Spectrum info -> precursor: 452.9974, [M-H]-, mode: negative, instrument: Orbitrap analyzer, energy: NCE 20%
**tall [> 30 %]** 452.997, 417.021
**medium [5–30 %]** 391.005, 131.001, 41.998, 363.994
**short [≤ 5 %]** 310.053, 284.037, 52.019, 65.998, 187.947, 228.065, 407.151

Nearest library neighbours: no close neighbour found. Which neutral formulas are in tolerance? C14H5F3N8O5S (-2.0 ppm), C18H15ClN2O6S2 (-2.9 ppm), C19H5ClF2N6O4 (+3.9 ppm); 215 CHNOPSFCl formulas within 5 ppm. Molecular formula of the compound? C18H15ClN2O6S2. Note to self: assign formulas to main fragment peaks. 417.021 C18H13N2O6S2-. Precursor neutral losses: ClH (hydrogen chloride) to 417.021. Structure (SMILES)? Cc1cc2c(cc1CC(=O)c1sccc1S(=O)(=O)Nc1onc(C)c1Cl)OCO2. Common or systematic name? Sitaxsentan.
